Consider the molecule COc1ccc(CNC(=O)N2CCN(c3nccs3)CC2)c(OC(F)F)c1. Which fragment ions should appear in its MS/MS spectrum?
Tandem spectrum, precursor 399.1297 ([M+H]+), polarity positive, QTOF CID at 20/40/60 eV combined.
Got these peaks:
# major [above 30% of base peak]
139.0558 [C8H8FO+], 187.0570 [C9H9F2O2+]
# moderate [5-30%]
127.0328 [C5H7N2S+], 137.0603 [C8H9O2+], 170.0751 [C7H12N3S+], 196.0540 [C8H10N3OS+], 399.1296 [C17H21F2N4O3S+]
# minor [below 5%]
91.0545 [C7H7+], 96.0373, 109.0450 [C7H6F+]
CCS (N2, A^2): 180.2
